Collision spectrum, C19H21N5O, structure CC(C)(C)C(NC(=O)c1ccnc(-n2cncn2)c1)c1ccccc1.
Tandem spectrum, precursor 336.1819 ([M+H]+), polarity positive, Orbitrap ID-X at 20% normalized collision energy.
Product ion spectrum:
strong (>30%): 336.182
medium (5-30%): 91.054 105.070 147.117 190.072
weak (<5%): 309.171
